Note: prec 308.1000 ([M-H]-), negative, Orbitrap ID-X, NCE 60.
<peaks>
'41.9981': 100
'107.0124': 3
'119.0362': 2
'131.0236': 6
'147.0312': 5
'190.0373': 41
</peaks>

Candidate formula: C12H15N5O5. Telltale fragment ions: 41.9981 = cyanate. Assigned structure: CC(C)(C)OC(=O)Nc1nc(=O)c2ncn(CC(=O)O)c2[nH]1.
